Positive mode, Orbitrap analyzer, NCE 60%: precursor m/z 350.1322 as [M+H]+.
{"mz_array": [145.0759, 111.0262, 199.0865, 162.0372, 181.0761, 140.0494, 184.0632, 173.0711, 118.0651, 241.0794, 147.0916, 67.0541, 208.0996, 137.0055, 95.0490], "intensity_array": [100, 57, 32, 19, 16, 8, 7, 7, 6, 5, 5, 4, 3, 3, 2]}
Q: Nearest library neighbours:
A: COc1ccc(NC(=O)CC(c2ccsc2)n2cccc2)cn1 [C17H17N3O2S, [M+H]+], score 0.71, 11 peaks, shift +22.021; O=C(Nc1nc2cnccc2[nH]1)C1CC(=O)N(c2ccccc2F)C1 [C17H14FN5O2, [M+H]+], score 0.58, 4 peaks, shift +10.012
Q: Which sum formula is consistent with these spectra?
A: C20H19N3OS
Q: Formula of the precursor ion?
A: C20H20N3OS+
Q: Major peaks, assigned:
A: 199.0865 C12H11N2O+, 145.0759 C9H9N2+, 111.0262 C6H7S+
Q: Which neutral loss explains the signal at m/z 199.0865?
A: C8H9NS
Q: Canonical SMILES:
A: Cn1ccc2cc(NC(=O)CC(c3ccsc3)n3cccc3)ccc21
